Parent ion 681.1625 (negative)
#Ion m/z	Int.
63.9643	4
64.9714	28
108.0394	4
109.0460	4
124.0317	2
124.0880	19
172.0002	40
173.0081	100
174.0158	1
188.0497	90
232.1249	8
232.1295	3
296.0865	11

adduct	[2M-H]-
formula	C14H16FN3O4S
name	5-[ethyl(1-methyl-1H-pyrazol-4-yl)sulfamoyl]-3-fluoro-2-methylbenzoic acid
smiles	CCN(c1cnn(C)c1)S(=O)(=O)c1cc(F)c(C)c(C(=O)O)c1
instrument	Bruker timsTOF Pro 2
collision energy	60 eV
ccs	236.1
